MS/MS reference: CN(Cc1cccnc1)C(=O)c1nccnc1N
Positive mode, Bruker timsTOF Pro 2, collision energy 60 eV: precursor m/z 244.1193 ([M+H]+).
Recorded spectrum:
idx | Mass | rel_int | Annotation
1 | 65.0381 | 38 | 
2 | 67.0288 | 33 | 
3 | 79.0294 | 9 | C4H3N2+
4 | 80.0493 | 49 | C5H6N+
5 | 91.0426 | 3 | C6H5N+
6 | 92.0498 | 100 | C6H6N+
7 | 93.0571 | 53 | C6H7N+
8 | 94.0399 | 66 | C4H4N3+
9 | 94.0652 | 23 | C6H8N+
10 | 104.0494 | 6 | C7H6N+
11 | 105.0450 | 5 | C6H5N2+
12 | 107.0601 | 26 | C6H7N2+
13 | 116.0498 | 6 | 
14 | 118.0528 | 8 | C7H6N2+
15 | 131.0600 | 4 | C8H7N2+
16 | 141.0446 | 4 | 
17 | 157.0622 | 3 | 
18 | 158.0711 | 3 | 
19 | 183.0678 | 8 | C10H7N4+
20 | 185.0811 | 2 | C10H9N4+
